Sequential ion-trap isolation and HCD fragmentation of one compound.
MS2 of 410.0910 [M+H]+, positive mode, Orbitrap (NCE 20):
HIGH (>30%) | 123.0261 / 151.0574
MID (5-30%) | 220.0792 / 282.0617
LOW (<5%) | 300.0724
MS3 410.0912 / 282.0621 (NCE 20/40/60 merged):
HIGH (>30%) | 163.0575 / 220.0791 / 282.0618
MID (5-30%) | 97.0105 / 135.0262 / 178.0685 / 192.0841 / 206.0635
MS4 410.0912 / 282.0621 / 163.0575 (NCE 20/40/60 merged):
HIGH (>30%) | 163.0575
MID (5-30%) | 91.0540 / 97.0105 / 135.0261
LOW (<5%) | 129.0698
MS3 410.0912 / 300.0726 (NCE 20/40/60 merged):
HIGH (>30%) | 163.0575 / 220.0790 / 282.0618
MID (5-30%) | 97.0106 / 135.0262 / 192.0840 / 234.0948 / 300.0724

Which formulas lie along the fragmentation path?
C19H24NO3S3+, minus C6H8OS gives C13H16NO2S2+, minus C3H5NO2S gives C10H11S+
C19H24NO3S3+, minus C6H6S gives C13H18NO3S2+
Formula: C19H23NO3S3
Smiles: c1ccc(C2CCN(C(=O)C3(c4cccs4)CCCC3)CCS2(=O)=O)s1
